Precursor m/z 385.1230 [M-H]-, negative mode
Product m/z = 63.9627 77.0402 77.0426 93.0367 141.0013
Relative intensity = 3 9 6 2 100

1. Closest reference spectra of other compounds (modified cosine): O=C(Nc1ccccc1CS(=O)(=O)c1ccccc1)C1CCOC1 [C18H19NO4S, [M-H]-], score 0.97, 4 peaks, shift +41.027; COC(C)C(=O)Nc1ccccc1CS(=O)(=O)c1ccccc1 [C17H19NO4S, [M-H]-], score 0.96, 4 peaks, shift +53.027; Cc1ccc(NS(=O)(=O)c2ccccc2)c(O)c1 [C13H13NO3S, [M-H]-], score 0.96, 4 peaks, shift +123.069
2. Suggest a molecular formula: C20H22N2O4S
3. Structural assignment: CN(C)C(=O)c1cccc(C(=O)NC2CC(S(=O)(=O)c3ccccc3)C2)c1
4. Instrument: Bruker timsTOF Pro 2
5. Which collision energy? 40 eV
6. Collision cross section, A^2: 203.7
